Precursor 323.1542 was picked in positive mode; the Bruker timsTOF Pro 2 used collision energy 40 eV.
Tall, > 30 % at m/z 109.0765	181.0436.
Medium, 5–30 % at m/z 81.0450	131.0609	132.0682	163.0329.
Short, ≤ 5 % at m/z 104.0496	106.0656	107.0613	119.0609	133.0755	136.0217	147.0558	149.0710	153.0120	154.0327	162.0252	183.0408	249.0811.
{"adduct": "[M+H]+", "neutral_mass": "322.1463", "precursor_ion": "C15H23N4O2S+", "fragments": "181.0436 C8H9N2OS+; 163.0329 C8H7N2S+; 162.0252 C8H6N2S+; 136.0217 C7H6NS+; 132.0682 C8H8N2+; 131.0609 C8H7N2+; 109.0765 C6H9N2+; 81.0450 C4H5N2+", "formula": "C15H22N4O2S", "rdbe": "7", "groups": "aniline nitrogen, pyridine, pyrazole", "smiles": "C(CCn1cccn1)Nc1ccc(S(=O)(=O)C(C)(C)C)nc1", "name": "6-(2-methylpropane-2-sulfonyl)-N-[3-(1H-pyrazol-1-yl)propyl]pyridin-3-amine"}
